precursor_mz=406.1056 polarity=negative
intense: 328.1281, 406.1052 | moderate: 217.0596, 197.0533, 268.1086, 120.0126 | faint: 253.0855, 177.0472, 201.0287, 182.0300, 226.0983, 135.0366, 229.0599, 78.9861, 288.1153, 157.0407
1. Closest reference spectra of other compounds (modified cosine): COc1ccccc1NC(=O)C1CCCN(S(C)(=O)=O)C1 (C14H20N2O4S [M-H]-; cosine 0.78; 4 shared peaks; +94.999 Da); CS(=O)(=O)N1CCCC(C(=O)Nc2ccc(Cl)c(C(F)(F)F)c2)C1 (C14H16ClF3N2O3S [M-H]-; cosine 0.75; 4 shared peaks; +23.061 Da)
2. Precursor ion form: [M-H]-
3. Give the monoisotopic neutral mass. 407.1127
4. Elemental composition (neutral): C16H20F3N3O4S
5. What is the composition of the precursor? C16H19F3N3O4S-
6. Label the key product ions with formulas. 328.1281 C15H17F3N3O2-; 217.0596 C9H8F3N2O-; 197.0533 C9H7F2N2O-; 120.0126 C3H6NO2S-
7. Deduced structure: CC(=O)Nc1ccc(NC(=O)C2CCCN(S(C)(=O)=O)C2)c(C(F)(F)F)c1
8. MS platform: Bruker timsTOF Pro 2
9. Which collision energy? 20/40/60 eV combined
10. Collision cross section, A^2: 189.6
